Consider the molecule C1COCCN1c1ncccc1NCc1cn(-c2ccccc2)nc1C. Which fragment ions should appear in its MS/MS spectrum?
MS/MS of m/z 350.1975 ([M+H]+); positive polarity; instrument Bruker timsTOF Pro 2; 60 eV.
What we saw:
major: [77.0387 103.0546 130.0657 171.0924]
moderate: [118.0655 119.0617 128.0496 144.0813 155.0610 156.0687]
